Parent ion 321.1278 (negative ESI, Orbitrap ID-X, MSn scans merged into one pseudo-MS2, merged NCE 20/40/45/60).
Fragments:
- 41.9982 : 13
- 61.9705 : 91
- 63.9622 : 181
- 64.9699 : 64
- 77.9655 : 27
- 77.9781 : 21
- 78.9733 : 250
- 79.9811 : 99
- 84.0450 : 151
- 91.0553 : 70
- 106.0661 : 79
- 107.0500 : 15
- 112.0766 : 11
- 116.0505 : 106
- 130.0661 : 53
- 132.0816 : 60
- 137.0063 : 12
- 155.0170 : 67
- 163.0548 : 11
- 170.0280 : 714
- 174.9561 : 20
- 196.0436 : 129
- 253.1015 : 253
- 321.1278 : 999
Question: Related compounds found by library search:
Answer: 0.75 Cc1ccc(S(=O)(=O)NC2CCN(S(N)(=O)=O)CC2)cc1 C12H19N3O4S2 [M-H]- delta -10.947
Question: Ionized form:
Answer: [M-H]-
Question: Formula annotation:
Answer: C16H22N2O3S
Question: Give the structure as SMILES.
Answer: N1(C(=O)C2CC2)CCC(NS(=O)(=O)c2ccccc2C)CC1
